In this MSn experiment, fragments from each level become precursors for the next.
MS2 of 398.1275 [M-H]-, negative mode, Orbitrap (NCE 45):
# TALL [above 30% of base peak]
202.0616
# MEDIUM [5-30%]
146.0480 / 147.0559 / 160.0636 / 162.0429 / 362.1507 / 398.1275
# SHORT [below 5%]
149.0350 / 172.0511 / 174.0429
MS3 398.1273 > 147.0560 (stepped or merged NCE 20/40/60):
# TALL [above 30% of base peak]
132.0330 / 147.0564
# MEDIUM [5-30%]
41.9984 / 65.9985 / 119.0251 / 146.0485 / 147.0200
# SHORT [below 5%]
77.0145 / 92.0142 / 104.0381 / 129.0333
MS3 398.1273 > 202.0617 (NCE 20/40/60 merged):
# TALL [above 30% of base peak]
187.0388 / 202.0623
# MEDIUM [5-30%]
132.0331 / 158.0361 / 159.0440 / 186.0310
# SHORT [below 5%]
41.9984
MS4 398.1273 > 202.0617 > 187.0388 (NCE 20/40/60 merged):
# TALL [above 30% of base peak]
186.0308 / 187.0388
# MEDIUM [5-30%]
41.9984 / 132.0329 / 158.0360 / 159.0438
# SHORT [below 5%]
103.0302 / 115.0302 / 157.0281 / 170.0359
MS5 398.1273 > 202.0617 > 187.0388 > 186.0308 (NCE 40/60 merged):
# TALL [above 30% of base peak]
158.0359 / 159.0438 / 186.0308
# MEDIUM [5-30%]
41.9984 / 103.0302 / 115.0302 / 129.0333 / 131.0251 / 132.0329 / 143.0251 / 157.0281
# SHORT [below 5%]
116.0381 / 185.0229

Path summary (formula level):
C21H21ClN3O3- -(C13H14ClNO2)-> C8H7N2O-
C21H21ClN3O3- -(C11H13ClO)-> C10H8N3O2- -(CH3)-> C9H5N3O2- -(H)-> C9H4N3O2-
FORMULA: C21H22ClN3O3
SMILES: c1c(C(=O)NCC2(c3ccccc3Cl)CCOCC2)ccc2[nH]c(=O)n(C)c12
